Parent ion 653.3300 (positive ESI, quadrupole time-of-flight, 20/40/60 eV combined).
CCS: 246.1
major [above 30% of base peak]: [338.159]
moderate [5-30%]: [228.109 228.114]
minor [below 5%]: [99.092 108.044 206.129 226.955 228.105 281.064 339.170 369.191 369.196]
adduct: [2M+Na]+
formula: C16H21N5O2
precursor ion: C32H42N10NaO4+
smiles: Cc1cc[nH]c1C(=O)N1CCN(C)C(c2nc(C3CC3)no2)C1
